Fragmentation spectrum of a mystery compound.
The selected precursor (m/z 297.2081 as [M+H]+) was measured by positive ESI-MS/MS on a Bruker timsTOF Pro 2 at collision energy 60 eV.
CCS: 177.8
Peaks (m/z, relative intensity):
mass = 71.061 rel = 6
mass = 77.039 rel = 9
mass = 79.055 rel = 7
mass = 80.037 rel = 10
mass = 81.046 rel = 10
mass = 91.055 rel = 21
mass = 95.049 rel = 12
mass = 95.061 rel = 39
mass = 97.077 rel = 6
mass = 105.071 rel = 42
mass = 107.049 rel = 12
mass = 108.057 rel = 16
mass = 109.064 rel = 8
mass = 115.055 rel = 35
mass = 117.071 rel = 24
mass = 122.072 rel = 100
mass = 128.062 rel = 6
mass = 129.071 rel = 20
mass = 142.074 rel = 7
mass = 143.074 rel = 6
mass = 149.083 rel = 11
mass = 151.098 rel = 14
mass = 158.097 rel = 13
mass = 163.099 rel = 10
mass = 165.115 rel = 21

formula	C18H24N4
groups	aniline nitrogen; benzene ring; pyrrolidine; pyrimidine
smiles	Cc1ccc(C2CC(C)N(c3ccnc(N(C)C)n3)C2)cc1
